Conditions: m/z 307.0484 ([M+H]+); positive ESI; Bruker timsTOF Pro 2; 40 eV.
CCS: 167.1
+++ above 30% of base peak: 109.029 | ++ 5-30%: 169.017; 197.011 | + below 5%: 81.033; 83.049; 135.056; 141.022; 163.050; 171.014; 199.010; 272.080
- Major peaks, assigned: 197.011 C8H6ClN2O2+, 169.017 C7H6ClN2O+, 109.029 C6H5O2+
- Neutral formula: C14H11ClN2O4
- Unsaturation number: 10
- Give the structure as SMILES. Cc1ccoc1C(=O)Nc1cc2c(cc1Cl)NC(=O)CO2
